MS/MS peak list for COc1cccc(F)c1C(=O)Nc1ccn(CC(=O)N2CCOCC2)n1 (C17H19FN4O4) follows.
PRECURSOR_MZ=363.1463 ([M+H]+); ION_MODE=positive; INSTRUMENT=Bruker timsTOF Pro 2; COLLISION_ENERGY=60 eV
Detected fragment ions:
    (75.023 m/z, 38)
    (77.039 m/z, 36)
    (82.022 m/z, 21)
    (95.030 m/z, 83)
    (97.045 m/z, 67)
    (100.076 m/z, 66)
    (109.045 m/z, 25)
    (110.017 m/z, 260)
    (122.037 m/z, 43)
    (123.025 m/z, 36)
    (125.040 m/z, 47)
    (138.011 m/z, 287)
    (150.035 m/z, 22)
    (153.035 m/z, 999)
    (230.073 m/z, 49)
Ion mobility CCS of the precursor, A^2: 189.3
